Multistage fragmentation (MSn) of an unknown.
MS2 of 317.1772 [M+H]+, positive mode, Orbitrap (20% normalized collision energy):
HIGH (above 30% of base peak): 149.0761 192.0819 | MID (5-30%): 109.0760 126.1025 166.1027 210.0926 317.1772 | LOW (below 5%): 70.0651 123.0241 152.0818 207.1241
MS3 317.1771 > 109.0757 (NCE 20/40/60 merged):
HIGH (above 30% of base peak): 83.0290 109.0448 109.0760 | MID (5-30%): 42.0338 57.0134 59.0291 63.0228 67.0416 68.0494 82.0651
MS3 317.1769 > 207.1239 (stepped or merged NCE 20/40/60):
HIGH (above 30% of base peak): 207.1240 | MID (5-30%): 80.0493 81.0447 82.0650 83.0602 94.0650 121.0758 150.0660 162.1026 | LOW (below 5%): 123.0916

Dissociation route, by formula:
C17H22FN4O+ -(C11H13FN2O)-> C6H9N2+
C17H22FN4O+ -(C7H7F)-> C10H15N4O+
Formula	C17H21FN4O
Smiles	Cn1cc(CCNC(=O)N2CCCC2c2ccc(F)cc2)cn1
